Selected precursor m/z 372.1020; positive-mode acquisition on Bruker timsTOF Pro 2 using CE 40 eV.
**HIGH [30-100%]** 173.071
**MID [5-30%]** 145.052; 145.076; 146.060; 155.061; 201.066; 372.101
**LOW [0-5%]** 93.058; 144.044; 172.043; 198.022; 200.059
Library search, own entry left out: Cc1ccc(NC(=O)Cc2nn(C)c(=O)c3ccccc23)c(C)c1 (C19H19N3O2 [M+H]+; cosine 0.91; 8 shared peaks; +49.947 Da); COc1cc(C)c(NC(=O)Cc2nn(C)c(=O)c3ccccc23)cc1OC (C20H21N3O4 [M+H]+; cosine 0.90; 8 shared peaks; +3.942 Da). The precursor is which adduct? [M+H]+. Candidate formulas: C18H15ClFN5O (-0.5 ppm), C18H17N3O4S (+2.0 ppm), C20H19Cl2N3 (-2.4 ppm); 123 CHNOPSFCl formulas within 10 ppm. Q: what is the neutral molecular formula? C18H17N3O4S. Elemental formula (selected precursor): C18H18N3O4S+. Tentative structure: Cn1nc(CC(=O)Nc2ccc(S(C)(=O)=O)cc2)c2ccccc2c1=O.
